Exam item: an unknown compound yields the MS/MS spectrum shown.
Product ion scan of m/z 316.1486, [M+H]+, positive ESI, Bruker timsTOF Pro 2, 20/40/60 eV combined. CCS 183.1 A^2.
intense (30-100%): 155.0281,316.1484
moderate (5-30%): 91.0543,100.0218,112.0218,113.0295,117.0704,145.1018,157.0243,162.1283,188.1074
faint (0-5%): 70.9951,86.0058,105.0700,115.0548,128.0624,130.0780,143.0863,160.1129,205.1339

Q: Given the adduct [M+H]+, what is the neutral mass? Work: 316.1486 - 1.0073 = 315.1413 Da.
Against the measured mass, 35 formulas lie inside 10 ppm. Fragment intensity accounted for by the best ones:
C14H22FN3O2S -1.1 ppm, 96%
C17H21N3OS +2.5 ppm, 96%
C14H25N3OS2 -8.2 ppm, 90%
Tie-break: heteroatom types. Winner C17H21N3OS (+2.5 ppm, RDBE 9); runner-up C14H22FN3O2S needs more element kinds.
Fragments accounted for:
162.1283 C11H16N+, loss of C6H6N2OS
155.0281 C6H7N2OS+, loss of C11H15N
145.1018 C11H13+, loss of C6H9N3OS
117.0704 C9H9+, loss of C8H13N3OS
113.0295 C5H7NS+, loss of C12H15N2O
112.0218 C5H6NS+, loss of C12H16N2O
91.0543 C7H7+, loss of C10H15N3OS; benzyl/tropylium
Pieces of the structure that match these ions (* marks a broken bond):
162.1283 *N1CCC(Cc2ccccc2)C1
155.0281 *C(=O)NCc1cnc(C)s1
145.1018 *CCC(C*)Cc1ccccc1
113.0295 *Cc1cnc(C)s1
Compound: C1(Cc2ccccc2)CCN(C(=O)NCc2cnc(C)s2)C1; Formula: C17H21N3OS
